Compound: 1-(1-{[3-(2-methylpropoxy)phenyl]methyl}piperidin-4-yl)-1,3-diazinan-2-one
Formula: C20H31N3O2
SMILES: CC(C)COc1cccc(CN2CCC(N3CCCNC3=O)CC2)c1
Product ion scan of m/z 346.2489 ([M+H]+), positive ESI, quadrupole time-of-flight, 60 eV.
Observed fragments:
77.0387 31 C6H5+
79.0543 24 C6H7+
82.0652 2 C5H8N+
91.0547 9 C7H7+
93.0703 8 C7H9+
105.0700 4 C8H9+
107.0496 100 C7H7O+
139.0873 8 C7H11N2O+
145.1019 3 C11H13+
163.1124 9 C11H15O+
Collision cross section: 190.5
